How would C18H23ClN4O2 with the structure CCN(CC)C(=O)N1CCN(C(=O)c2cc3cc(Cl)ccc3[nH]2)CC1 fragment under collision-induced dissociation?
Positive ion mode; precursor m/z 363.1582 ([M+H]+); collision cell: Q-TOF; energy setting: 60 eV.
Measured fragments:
72.0439 100 C3H6NO+
100.0757 39 C5H10NO+
122.9998 85
131.0721 2
150.0107 61 C8H5ClN+
178.0058 73 C9H5ClNO+
